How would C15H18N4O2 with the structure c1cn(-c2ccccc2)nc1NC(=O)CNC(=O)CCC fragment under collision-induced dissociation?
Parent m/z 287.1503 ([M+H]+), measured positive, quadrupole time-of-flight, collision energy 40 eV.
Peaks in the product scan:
| mass | Abundance [%] | ion |
| --- | --- | --- |
| 160.088 | 100 | C9H10N3+ |
| 143.061 | 7 | C9H7N2+ |
| 133.077 | 8 |  |
| 119.061 | 5 |  |
| 118.065 | 6 |  |
| 116.051 | 4 |  |
| 106.066 | 4 |  |
| 104.051 | 2 |  |
| 91.055 | 2 |  |
| 71.049 | 3 | C4H7O+ |
CCS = 170.7
